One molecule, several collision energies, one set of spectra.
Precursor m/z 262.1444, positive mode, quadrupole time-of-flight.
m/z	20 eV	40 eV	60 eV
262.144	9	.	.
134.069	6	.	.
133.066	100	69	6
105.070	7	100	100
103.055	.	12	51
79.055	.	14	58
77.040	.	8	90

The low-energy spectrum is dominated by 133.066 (C9H9O+), the high-energy spectrum by 105.070 (C8H9+).
Adduct	[M+H]+
Fragments	133.066 C9H9O+; 105.070 C8H9+; 103.055 C8H7+; 77.040 C6H5+
Formula	C15H19NO3
Smiles	Cc1cccc(C(=O)N(CC(=O)O)CC2CC2)c1C
